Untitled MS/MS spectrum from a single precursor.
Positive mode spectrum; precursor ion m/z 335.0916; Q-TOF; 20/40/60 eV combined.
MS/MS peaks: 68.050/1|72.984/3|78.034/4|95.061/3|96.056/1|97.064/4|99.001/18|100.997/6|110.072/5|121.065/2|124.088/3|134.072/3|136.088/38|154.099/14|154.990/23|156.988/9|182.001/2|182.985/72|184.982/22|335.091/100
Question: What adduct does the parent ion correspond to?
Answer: [M+H]+
Question: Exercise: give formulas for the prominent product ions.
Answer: 182.985 C8H4ClO3+, 154.990 C7H4ClO2+, 134.072 C7H8N3+, 110.072 C5H8N3+, 99.001 C5H4Cl+, 78.034 C5H4N+
Question: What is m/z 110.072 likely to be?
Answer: C5H8N3+
Question: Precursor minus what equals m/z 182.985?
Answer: C7H12N4
Question: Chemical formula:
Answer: C15H15ClN4O3
Question: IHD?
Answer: 10
Question: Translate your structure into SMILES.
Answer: Cc1nc2n(n1)CC(NC(=O)c1cc(Cl)c3c(c1)OCO3)CC2
